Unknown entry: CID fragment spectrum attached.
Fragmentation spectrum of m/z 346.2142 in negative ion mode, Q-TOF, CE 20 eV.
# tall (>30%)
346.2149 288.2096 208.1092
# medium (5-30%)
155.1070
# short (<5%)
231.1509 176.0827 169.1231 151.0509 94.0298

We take [M-H]-, so the intact neutral weighs 346.2142 + 1.0073 = 347.2215 Da.
Taking C19H29N3O3 from the 20 candidates at 10 ppm (+1.7 ppm error, RDBE 7).
How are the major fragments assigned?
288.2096 C17H26N3O-, loss of C2H2O2
208.1092 C10H14N3O2-, loss of C9H14O
176.0827 C9H10N3O-, loss of C10H18O2
94.0298 C5H4NO-, loss of C14H24N2O2
Annotation: CC(CNC(=O)C1CCC(C)(C)CC1)NC(=O)COc1cccnc1, C19H29N3O3
